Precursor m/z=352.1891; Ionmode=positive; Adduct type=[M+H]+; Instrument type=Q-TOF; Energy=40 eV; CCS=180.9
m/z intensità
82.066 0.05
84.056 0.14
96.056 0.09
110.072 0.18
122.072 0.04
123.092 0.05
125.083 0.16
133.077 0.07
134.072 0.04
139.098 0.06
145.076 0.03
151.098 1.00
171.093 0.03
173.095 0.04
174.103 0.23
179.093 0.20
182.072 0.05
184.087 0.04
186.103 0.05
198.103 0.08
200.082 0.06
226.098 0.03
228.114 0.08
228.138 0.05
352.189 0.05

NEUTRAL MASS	351.1808
CANDIDATE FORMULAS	C18H21N7O (+3.0 ppm), C17H31ClFNOS (+5.5 ppm), C16H31FNO2PS (+6.0 ppm); 39 CHNOPSFCl formulas within 10 ppm
FORMULA	C18H21N7O
FRAGMENTS	179.093 C8H11N4O+; 174.103 C10H12N3+; 151.098 C7H11N4+
SMILES	Cc1nnc2n1CC(C(=O)Nc1cn(C)nc1-c1ccccc1)N(C)C2
